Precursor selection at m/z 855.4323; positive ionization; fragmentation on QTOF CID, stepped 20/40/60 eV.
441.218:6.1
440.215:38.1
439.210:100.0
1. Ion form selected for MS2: [2M+Na]+
2. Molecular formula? C25H28N4O2
3. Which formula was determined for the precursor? C50H56N8NaO4+
